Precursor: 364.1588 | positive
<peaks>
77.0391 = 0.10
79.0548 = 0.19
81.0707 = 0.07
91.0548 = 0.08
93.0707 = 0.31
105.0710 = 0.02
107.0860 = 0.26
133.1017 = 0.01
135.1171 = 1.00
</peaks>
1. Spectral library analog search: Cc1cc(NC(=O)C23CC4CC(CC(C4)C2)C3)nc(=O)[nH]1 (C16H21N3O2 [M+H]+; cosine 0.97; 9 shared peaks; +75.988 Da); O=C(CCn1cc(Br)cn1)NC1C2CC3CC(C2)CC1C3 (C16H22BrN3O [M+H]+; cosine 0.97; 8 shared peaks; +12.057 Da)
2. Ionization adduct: [M+H]+
3. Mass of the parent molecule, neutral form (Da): 363.1504
4. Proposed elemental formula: C19H25NO4S
5. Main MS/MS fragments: 135.1171 C10H15+; 107.0860 C8H11+; 93.0707 C7H9+
6. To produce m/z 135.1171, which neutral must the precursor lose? C9H11NO4S
7. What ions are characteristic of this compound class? 77.0391 = phenyl
8. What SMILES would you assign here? CS(=O)(=O)c1ccc(OCC(=O)NC23CC4CC(CC(C4)C2)C3)cc1
9. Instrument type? Bruker timsTOF Pro 2
10. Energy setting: 60 eV
11. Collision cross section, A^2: 195.6
